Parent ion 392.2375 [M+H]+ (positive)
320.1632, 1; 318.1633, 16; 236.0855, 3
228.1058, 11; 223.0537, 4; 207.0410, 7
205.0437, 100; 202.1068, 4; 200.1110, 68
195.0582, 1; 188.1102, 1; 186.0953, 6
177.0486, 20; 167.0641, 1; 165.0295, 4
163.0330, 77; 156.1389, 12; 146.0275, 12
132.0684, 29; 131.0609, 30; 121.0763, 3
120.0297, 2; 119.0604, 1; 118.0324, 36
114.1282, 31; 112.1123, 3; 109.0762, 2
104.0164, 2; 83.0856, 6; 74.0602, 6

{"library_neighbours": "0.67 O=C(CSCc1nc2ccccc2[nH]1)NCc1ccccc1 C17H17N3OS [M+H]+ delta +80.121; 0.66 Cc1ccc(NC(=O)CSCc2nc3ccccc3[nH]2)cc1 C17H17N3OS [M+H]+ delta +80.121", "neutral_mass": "391.2293", "formula": "C21H33N3O2S", "smiles": "CN(C(=O)CSCC(=O)Nc1ccccc1NC(C)(C)C)C1CCCCC1", "name": "2-[({[2-(tert-butylamino)phenyl]carbamoyl}methyl)sulfanyl]-N-cyclohexyl-N-methylacetamide", "instrument": "Bruker timsTOF Pro 2", "collision_energy": "40 eV", "ccs": "199.8"}
